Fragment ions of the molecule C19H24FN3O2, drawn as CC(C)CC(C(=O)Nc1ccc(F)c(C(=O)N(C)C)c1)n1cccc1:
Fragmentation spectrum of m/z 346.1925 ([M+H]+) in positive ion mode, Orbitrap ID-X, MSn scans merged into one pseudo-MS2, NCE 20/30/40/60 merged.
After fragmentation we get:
43.0542 (5) C3H7+ / 53.0386 (5) / 72.0443 (17) C3H6NO+ / 80.0493 (31) C5H6N+ / 83.0290 (11) /
94.0649 (13) C6H8N+ / 110.0399 (13) C6H5FN+ / 136.1118 (15) C9H14N+ / 138.0349 (21) C7H5FNO+ / 172.0557 (9) /
183.0928 (27) C9H12FN2O+ / 189.0458 (6) C10H6FN2O+ / 200.0506 (8) C12H7FNO+ / 217.0772 (24) C12H10FN2O+ / 245.0722 (100) C13H10FN2O2+ /
346.1921 (9) C19H25FN3O2+
